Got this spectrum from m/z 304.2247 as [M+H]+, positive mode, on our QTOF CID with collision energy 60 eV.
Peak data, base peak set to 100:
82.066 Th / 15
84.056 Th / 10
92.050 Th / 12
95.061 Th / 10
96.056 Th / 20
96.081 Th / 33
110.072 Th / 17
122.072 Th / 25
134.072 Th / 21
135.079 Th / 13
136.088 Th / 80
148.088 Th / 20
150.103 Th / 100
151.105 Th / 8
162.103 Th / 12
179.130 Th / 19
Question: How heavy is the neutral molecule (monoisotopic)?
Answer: 303.2171
Question: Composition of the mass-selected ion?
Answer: C15H26N7+
Question: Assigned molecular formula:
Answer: C15H25N7
Question: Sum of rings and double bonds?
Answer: 7
Question: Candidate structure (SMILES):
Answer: Cc1nc(C2CCCCN2Cc2ncnn2CC(C)C)n[nH]1
